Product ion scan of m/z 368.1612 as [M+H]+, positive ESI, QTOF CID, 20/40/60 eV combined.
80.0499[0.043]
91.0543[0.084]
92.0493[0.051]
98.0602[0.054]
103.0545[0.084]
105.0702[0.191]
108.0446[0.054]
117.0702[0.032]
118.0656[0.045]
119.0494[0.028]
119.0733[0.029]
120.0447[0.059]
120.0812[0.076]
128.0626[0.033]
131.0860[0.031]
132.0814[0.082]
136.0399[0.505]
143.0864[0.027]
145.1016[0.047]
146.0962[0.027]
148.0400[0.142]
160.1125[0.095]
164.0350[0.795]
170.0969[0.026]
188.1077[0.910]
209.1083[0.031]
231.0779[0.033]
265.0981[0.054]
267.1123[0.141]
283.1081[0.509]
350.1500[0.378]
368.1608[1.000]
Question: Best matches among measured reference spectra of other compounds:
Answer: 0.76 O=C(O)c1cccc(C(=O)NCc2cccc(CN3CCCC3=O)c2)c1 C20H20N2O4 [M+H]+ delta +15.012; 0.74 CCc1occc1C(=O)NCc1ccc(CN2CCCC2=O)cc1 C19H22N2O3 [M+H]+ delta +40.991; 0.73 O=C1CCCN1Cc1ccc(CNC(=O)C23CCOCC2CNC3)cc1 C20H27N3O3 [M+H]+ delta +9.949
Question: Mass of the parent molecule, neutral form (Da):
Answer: 367.1532
Question: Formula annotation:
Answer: C20H21N3O4
Question: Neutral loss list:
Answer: H2O (water) to 350.1500
Question: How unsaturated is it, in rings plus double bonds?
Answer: 12
Question: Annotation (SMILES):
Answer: c1cc(CNC(=O)c2cc(C(=O)O)cnc2C)ccc1CN1CCCC1=O
